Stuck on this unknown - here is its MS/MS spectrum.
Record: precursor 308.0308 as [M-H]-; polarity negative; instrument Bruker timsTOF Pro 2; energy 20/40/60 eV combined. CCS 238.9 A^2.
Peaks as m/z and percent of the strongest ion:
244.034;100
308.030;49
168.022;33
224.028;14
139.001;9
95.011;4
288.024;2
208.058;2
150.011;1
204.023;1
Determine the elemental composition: C12H11ClF3NO3. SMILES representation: Cc1cccc(C(=O)NC(CC(=O)O)C(F)(F)F)c1Cl. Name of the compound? 3-[(2-chloro-3-methylphenyl)formamido]-4,4,4-trifluorobutanoic acid.
